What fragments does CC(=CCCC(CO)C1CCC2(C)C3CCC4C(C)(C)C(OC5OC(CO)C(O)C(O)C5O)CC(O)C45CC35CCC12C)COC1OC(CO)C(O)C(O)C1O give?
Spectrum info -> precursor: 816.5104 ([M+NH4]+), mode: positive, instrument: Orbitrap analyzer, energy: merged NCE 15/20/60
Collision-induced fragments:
mz,intensity,formula
439.357,100,C30H47O2+
421.346,81,C30H45O+
95.085,28,C7H11+
403.336,24,C30H43+
119.085,23,C9H11+
107.085,22,C8H11+
105.070,22,C8H9+
93.070,22,C7H9+
